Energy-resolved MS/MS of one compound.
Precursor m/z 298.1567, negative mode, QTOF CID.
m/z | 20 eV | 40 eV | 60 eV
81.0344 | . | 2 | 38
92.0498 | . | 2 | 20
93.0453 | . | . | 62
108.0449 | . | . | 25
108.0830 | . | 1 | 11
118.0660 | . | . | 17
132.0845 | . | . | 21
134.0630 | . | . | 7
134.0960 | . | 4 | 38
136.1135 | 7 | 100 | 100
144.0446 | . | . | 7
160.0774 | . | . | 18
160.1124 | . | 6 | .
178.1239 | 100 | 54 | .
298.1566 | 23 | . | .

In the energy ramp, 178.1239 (C11H16NO-) starts as the base peak and 136.1135 (C9H14N-) ends as it.
Adduct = [M-H]-
Fragments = 178.1239 C11H16NO-; 160.0774 C10H10NO-; 136.1135 C9H14N-; 134.0960 C9H12N-; 118.0660 C8H8N-; 108.0830 C7H10N-; 108.0449 C6H6NO-; 93.0453 C5H5N2-
Formula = C17H21N3O2
Smiles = Cc1ccc(C2CC(C)CCN2C(=O)Nc2ccncc2)o1
